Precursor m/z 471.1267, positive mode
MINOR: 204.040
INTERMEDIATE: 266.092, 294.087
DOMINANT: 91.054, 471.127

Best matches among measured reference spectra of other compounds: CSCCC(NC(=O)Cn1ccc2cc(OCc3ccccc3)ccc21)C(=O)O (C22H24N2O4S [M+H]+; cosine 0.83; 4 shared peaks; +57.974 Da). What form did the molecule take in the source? [M+H]+. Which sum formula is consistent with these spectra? C23H17F3N4O4. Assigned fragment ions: 294.087 C16H12N3O3+, 266.092 C15H12N3O2+, 204.040 C9H6N3O3+, 91.054 C7H7+. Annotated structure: O=C(Cn1c(=O)n(Cc2ccccc2)c(=O)c2ncccc21)Nc1ccc(OC(F)(F)F)cc1. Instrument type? Orbitrap ID-X. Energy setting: 20% (normalized).
